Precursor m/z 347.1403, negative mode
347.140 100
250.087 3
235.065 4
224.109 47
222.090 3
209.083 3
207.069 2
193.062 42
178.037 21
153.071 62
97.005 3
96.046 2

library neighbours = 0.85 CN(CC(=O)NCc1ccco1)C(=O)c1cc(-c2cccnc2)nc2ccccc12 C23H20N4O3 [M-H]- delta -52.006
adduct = [M-H]-
neutral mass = 348.1474
formula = C21H20N2O3
precursor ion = C21H19N2O3-
name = 2-(1-{[1,1'-biphenyl]-4-yl}-N-methylformamido)-N-[(furan-2-yl)methyl]acetamide
smiles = CN(CC(=O)NCc1ccco1)C(=O)c1ccc(-c2ccccc2)cc1
instrument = Bruker timsTOF Pro 2
collision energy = stepped 20/40/60 eV
ccs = 193.4
